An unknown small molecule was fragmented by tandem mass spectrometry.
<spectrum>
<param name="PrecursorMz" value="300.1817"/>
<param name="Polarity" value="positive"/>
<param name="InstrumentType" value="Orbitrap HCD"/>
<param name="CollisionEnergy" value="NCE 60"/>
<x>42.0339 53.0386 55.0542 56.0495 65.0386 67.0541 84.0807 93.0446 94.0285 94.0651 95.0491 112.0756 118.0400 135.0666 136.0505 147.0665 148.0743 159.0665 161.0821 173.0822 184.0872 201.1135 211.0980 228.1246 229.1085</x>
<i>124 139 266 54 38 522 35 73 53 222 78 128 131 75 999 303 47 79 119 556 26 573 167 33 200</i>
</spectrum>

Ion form [M+H]+; neutral M computed as 300.1817 - 1.0073 = 299.1744.
9 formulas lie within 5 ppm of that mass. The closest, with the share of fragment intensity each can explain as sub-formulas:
C16H21N5O -0.6 ppm, 100%
C16H29NS2 +0.9 ppm, 32%
C11H21F4N5 +3.7 ppm, 27%
C15H25NO5 +3.8 ppm, 33%
C13H22FN5O2 -4.4 ppm, 57%
Most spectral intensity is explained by C16H21N5O; it sits at -0.6 ppm with RDBE 9.
Peak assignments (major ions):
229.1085 C12H13N4O+, loss of C4H9N
211.0980 C12H11N4+, loss of C4H11NO
201.1135 C11H13N4+, loss of C5H9NO
173.0822 C9H9N4+, loss of C7H13NO
147.0665 C7H7N4+, loss of C9H15NO
94.0651 C6H8N+, loss of C10H14N4O
67.0541 C5H7+, loss of C11H15N5O
55.0542 C4H7+, loss of C12H15N5O
53.0386 C4H5+, loss of C12H17N5O
Substructure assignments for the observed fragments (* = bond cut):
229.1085 *C(=O)C1CCCN(c2ncnc3[nH]ccc23)C1
201.1135 *C1CCCN(c2ncnc3[nH]ccc23)C1
55.0542 *CC1CC1
53.0386 *CC1CC1
Compound: O=C(NCC1CC1)C1CCCN(c2ncnc3[nH]ccc23)C1; Formula: C16H21N5O
